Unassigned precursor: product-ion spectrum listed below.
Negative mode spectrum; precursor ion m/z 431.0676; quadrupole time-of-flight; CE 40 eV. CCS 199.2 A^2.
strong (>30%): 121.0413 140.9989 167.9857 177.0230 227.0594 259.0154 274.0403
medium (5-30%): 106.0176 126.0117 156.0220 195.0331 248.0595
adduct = [M-H]-
neutral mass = 432.0756
precursor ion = C20H17Cl2N4O3-
formula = C20H18Cl2N4O3
groups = amide; methoxy; benzene ring; pyrazole; aryl chloride
smiles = COc1ccc(Cl)cc1NC(=O)CN(C)C(=O)c1cnn(-c2cccc(Cl)c2)c1
